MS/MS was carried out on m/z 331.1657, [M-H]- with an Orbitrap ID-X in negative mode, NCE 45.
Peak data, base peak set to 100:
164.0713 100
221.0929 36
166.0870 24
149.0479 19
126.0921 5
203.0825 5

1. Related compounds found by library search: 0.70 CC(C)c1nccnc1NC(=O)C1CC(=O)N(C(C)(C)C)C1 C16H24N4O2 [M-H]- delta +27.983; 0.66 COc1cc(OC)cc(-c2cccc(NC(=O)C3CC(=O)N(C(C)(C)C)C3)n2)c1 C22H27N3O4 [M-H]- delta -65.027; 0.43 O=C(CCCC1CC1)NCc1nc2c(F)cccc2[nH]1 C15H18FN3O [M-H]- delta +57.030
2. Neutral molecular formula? C18H24N2O4
3. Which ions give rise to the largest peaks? 221.0929 C11H13N2O3-; 166.0870 C9H12NO2-; 164.0713 C9H10NO2-; 149.0479 C8H7NO2-; 126.0921 C7H12NO-
4. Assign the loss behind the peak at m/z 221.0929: C7H10O
5. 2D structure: COC(=O)c1ccc(NC(=O)CNC(=O)C2CCCCC2)c(C)c1
